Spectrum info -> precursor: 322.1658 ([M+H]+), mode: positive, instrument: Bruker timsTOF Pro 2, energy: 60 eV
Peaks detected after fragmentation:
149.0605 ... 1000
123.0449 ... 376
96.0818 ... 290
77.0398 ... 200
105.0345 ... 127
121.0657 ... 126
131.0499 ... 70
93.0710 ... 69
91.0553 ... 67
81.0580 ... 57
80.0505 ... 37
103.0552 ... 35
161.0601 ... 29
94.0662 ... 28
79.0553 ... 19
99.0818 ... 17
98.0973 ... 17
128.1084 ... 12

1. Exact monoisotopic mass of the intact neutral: 321.1576
2. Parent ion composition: C17H24NO5+
3. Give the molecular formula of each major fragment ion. 149.0605 C9H9O2+; 123.0449 C7H7O2+; 105.0345 C7H5O+; 96.0818 C6H10N+; 77.0398 C6H5+
4. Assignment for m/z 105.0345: C7H5O+
5. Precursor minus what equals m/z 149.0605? C8H15NO3
6. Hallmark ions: 91.0553 = benzyl/tropylium; 77.0398 = phenyl
7. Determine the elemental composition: C17H23NO5
8. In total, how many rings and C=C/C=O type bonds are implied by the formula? 7
9. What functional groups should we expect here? amide; alcohol; methoxy; benzene ring; piperidine
10. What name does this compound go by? 2-(2,3-dihydro-1,4-benzodioxin-6-yl)-1-[4-hydroxy-4-(methoxymethyl)piperidin-1-yl]ethan-1-one
11. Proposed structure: COCC1(O)CCN(C(=O)Cc2ccc3c(c2)OCCO3)CC1
